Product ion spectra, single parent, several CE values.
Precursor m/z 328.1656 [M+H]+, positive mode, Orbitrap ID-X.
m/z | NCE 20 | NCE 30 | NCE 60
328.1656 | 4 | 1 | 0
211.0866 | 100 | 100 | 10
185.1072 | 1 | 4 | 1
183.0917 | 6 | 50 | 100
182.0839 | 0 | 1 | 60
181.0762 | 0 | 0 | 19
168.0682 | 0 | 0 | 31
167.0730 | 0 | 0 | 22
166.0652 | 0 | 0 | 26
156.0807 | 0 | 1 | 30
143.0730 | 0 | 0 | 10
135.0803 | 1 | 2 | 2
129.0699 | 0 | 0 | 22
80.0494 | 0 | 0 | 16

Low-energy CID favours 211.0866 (C13H11N2O+), whereas high-energy CID favours 183.0917 (C12H11N2+).
{"fragments": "211.0866 C13H11N2O+, 183.0917 C12H11N2+, 182.0839 C12H10N2+, 181.0762 C12H9N2+, 168.0682 C11H8N2+, 167.0730 C12H9N+, 166.0652 C12H8N+, 80.0494 C5H6N+", "formula": "C18H21N3O3", "smiles": "O=C(NCC1COCCO1)c1cnn(-c2ccccc2)c1C1CC1"}
